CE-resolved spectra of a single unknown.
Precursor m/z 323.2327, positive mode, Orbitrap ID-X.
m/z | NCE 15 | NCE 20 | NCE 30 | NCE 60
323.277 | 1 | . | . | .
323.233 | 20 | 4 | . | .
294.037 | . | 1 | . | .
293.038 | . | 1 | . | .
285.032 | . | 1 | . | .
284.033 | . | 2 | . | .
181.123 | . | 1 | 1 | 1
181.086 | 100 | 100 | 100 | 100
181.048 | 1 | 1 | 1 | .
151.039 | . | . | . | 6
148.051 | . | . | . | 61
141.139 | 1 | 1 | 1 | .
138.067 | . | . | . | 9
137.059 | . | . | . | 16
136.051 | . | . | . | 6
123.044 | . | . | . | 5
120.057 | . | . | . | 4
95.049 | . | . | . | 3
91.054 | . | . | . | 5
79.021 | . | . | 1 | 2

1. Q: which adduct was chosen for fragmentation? [M+H]+
2. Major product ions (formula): 181.086 C10H13O3+; 148.051 C9H8O2+; 137.059 C8H9O2+
3. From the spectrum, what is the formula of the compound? C18H30N2O3
4. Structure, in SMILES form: CCC(C)N1CCN(Cc2cc(OC)c(OC)c(OC)c2)CC1
5. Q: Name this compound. 1-(butan-2-yl)-4-(3,4,5-trimethoxybenzyl)piperazine
